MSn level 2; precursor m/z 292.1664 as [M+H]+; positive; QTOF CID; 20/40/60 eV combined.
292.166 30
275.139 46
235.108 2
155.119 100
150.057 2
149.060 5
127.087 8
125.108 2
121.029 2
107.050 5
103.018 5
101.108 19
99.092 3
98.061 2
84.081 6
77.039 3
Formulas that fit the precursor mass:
C15H21N3O3 (+2.9 ppm), C10H22ClN7O (+5.8 ppm), C9H22N7O2P (+6.4 ppm), C12H25N3O3S (-8.7 ppm); 15 CHNOPSFCl formulas within 10 ppm
Provide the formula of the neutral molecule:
C15H21N3O3
Neutral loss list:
H3N (ammonia) to 275.139
Which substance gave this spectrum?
4-[3-(3-methylpiperazin-1-yl)-3-oxopropoxy]benzamide
Predicted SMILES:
CC1CN(C(=O)CCOc2ccc(C(N)=O)cc2)CCN1
